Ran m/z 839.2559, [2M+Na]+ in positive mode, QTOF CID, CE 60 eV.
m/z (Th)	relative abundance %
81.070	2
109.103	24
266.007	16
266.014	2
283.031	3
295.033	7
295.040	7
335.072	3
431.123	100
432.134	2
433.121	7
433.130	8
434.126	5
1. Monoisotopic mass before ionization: 408.1331
2. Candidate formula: C17H23F3N2O4S
3. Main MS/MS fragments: 109.103 C8H13+
4. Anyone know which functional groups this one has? amide, alcohol, sulfonamide, benzene ring, trifluoromethyl
5. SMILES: CC(C)C(O)C1(CNS(=O)(=O)c2ccc(C(=O)NCC(F)(F)F)cc2)CC1
